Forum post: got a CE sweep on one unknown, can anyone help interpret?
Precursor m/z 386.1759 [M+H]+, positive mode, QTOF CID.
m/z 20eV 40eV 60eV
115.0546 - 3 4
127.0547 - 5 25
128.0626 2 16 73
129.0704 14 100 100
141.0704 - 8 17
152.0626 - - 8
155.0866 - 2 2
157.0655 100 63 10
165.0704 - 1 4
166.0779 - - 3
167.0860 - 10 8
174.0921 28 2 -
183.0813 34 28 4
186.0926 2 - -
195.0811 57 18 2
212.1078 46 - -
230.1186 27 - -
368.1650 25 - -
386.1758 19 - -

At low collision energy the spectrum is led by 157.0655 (C11H9O+); at high energy, 129.0704 (C10H9+) takes over.
Question: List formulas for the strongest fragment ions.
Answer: 368.1650 C25H22NO2+, 230.1186 C14H16NO2+, 212.1078 C14H14NO+, 195.0811 C14H11O+, 183.0813 C13H11O+, 174.0921 C11H12NO+, 157.0655 C11H9O+, 141.0704 C11H9+
Question: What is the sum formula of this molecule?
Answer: C25H23NO3
Question: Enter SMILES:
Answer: O=C(O)C(CNC(=O)C1C2Cc3ccccc3C21)Cc1ccc2ccccc2c1
